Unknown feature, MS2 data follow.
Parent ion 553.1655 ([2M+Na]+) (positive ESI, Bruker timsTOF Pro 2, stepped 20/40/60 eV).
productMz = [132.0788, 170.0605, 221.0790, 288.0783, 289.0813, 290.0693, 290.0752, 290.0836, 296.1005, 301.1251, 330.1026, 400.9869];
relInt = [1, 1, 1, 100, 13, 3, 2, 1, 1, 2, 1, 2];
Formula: C12H15N3O2S
SMILES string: O=C1CN(C(=O)c2cscn2)C2CCCCC2N1
Best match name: 4-(1,3-thiazole-4-carbonyl)-decahydroquinoxalin-2-one
